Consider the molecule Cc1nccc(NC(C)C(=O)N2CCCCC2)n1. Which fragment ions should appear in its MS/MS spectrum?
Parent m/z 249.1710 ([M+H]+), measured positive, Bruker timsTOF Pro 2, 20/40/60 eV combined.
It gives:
69.0456:5 <C3H5N2+>; 86.0973:10 <C5H12N+>; 95.0612:15 <C5H7N2+>;
109.0767:15 <C6H9N2+>; 112.1127:3 <C7H14N+>; 136.0877:100 <C7H10N3+>;
164.0824:6 <C8H10N3O+>; 249.1715:59 <C13H21N4O+>
CCS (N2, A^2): 164.6
